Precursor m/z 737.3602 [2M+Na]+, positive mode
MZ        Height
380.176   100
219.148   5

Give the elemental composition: C20H24FN3O2. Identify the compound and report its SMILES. O=C(c1cc2cc(F)ccc2[nH]1)N1CCC(C(=O)N2CCCCC2)CC1. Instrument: Bruker timsTOF Pro 2. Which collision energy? 60 eV. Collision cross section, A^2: 266.7.
